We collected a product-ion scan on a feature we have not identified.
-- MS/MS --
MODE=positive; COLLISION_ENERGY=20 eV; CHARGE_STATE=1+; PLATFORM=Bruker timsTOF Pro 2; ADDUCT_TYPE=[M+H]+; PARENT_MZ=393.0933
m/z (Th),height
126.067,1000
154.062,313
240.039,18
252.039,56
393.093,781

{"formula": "C17H21BrN4O2", "smiles": "CCc1cc(Br)cc2c1N(C(=O)Cn1nc(C)n(C)c1=O)CCC2"}
